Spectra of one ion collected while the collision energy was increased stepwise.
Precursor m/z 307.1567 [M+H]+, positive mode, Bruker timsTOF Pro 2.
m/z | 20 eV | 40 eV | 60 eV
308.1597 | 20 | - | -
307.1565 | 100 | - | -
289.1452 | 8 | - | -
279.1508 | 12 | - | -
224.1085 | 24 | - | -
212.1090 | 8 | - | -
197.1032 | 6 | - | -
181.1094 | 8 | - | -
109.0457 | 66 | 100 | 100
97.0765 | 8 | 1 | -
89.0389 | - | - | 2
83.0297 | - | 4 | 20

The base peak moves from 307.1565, C15H20FN4O2+, at the lowest energy to 109.0457, C7H6F+, at the highest.
Fragments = 224.1085 C12H15FNO2+; 109.0457 C7H6F+
Formula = C15H19FN4O2
Smiles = Cn1cc(CN(CCCC(=O)O)Cc2ccc(F)cc2)nn1
